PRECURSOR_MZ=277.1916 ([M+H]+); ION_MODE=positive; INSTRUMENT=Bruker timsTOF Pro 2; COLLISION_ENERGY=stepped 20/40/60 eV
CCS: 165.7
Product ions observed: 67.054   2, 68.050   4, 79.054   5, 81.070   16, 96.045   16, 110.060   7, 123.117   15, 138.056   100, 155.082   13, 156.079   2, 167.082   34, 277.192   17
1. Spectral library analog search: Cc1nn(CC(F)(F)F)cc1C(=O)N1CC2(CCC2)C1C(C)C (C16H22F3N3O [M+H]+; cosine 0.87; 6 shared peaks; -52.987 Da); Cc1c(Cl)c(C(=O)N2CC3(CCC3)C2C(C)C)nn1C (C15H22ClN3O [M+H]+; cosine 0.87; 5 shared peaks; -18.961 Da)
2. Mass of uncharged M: 276.1838
3. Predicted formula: C16H24N2O2
4. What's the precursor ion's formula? C16H25N2O2+
5. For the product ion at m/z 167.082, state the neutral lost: C8H14
6. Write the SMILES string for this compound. CC(C)C1N(C(=O)c2nc(CC)oc2C)CC12CCC2
